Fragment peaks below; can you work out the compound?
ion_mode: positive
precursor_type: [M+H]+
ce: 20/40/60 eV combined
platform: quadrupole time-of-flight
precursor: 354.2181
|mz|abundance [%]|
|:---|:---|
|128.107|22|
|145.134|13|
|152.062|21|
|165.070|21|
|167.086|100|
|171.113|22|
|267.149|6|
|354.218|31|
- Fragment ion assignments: 171.113 C8H15N2O2+, 167.086 C13H11+, 165.070 C13H9+, 145.134 C7H17N2O+, 128.107 C7H14NO+
- Which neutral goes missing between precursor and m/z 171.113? C13H13N
- Which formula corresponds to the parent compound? C21H27N3O2
- Annotated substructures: tertiary amine, urea, benzene ring, morpholine
- Compound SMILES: CC(CN1CCOCC1)NC(=O)NC(c1ccccc1)c1ccccc1
